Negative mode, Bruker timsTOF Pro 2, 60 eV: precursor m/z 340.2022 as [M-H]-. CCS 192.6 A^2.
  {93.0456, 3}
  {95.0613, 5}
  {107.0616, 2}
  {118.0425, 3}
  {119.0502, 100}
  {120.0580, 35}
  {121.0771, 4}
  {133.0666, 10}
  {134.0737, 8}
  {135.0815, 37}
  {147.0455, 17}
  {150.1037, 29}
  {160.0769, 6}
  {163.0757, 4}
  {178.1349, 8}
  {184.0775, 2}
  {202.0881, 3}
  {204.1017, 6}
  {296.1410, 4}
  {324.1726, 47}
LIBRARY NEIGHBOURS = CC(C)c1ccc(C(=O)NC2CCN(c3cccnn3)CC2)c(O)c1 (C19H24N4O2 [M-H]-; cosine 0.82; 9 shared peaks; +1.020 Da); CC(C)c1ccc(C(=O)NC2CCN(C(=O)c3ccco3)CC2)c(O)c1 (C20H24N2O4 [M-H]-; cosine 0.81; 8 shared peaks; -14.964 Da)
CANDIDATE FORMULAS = C20H27N3O2 (-2.5 ppm), C13H27N9S (-4.5 ppm), C15H30F3N3S (-5.2 ppm), C19H32ClNO2 (-7.9 ppm); 27 CHNOPSFCl formulas within 10 ppm
FORMULA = C20H27N3O2
PRECURSOR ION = C20H26N3O2-
RDBE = 9
GROUPS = amide; phenol; benzene ring; piperidine; pyrazole
SMILES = CCn1cc(C2CCN(C(=O)c3ccc(C(C)C)cc3O)CC2)cn1
